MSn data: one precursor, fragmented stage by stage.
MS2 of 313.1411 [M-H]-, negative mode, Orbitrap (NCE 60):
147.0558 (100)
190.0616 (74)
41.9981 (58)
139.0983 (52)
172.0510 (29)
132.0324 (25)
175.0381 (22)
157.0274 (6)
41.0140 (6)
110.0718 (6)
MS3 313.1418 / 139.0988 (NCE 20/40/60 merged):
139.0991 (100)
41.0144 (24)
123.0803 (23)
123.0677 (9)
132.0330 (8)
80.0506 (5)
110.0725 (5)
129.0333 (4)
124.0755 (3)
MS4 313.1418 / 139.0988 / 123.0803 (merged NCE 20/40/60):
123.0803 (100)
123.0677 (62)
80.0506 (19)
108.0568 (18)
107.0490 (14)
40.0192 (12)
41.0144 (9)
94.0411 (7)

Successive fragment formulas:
C15H17N6O2-, minus C9H6N2O2 gives C6H11N4-, minus H2N gives C6H9N3-
{"formula": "C15H18N6O2", "smiles": "CC(C)c1n[nH]c(CNC(=O)c2ccc3[nH]c(=O)n(C)c3c2)n1"}
